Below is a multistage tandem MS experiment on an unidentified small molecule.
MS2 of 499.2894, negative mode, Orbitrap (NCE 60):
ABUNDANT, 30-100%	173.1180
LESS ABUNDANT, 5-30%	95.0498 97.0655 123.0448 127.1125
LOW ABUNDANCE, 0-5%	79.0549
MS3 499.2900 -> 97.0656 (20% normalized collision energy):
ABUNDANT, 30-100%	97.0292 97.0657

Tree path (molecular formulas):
C26H43O9- -(C20H34O8)-> C6H9O-
- Fragmented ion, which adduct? [M-H]-
- What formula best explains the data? C26H44O9
- Structure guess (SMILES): O=C(C=C(C)CC1OCC(CC2OC2C(C)C(C)O)C(O)C1O)OCCCCCCCCC(=O)O
- Which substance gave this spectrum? Mupirocin
